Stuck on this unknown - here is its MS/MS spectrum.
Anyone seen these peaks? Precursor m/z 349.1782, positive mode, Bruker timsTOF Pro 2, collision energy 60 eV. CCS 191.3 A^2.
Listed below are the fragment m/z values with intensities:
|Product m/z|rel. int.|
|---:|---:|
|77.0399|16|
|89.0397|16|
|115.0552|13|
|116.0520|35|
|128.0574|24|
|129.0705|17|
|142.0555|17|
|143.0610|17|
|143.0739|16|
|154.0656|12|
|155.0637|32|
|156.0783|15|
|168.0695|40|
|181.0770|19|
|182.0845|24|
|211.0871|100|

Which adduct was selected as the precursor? [M+H]+
Give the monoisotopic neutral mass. 348.1699
Deduce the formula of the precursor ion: C19H21N6O+
What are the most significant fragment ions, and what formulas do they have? 211.0871 C13H11N2O+; 182.0845 C12H10N2+; 181.0770 C12H9N2+; 168.0695 C11H8N2+; 154.0656 C11H8N+; 143.0610 C9H7N2+; 77.0399 C6H5+
How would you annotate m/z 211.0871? C13H11N2O+
From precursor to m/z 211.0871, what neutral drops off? C6H10N4
Is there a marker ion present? 77.0399 = phenyl
Chemical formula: C19H20N6O
Rings/DBs: 13
Q: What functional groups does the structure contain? amide; benzene ring; pyrazole
Predicted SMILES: Cc1nnc2n1CCN(C(=O)c1cc(C3CC3)nn1-c1ccccc1)C2
